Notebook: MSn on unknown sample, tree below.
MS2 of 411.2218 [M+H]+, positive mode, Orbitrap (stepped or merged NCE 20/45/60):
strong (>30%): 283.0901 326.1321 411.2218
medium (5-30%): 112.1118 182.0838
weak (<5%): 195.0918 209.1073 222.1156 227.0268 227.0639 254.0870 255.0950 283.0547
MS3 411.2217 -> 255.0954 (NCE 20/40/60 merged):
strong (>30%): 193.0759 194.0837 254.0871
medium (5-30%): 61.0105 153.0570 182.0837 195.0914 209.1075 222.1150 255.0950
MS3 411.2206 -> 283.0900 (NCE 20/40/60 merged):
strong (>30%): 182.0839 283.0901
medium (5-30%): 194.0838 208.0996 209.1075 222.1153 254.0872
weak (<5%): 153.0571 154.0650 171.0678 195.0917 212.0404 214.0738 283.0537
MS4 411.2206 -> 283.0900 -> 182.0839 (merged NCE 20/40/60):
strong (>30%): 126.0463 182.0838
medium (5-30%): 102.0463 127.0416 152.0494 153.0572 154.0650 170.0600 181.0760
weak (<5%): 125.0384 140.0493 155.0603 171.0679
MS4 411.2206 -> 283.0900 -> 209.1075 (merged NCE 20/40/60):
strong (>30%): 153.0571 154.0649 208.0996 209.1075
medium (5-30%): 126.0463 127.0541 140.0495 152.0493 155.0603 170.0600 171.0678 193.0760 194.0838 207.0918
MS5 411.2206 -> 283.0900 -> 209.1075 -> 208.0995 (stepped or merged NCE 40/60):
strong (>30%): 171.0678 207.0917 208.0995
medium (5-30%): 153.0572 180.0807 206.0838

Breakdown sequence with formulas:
C23H31N4OS+ -(C8H16N2O)-> C15H15N2S+
C23H31N4OS+ -(C7H16N2)-> C16H15N2OS+ -(C4H5OS)-> C12H10N2+
C23H31N4OS+ -(C7H16N2)-> C16H15N2OS+ -(C2H2OS)-> C14H13N2+ -(H)-> C14H12N2+
1. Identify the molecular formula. C23H30N4OS
2. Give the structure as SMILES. O=C(NCCN1CCCCC1)c1ccc(-c2ccc(N3CCSCC3)nc2)cc1
3. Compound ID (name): N-[2-(PIPERIDIN-1-YL)ETHYL]-4-[6-(THIOMORPHOLIN-4-YL)PYRIDIN-3-YL]BENZAMIDE
